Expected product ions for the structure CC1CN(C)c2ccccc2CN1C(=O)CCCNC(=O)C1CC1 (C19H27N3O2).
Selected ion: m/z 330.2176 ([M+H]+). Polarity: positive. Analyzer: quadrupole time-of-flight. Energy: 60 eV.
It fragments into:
MZ 69.034 INT 44
MZ 85.076 INT 53
MZ 86.060 INT 28
MZ 134.097 INT 70
MZ 144.081 INT 84
MZ 145.089 INT 100
MZ 148.113 INT 31
MZ 160.113 INT 32
CCS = 179.5
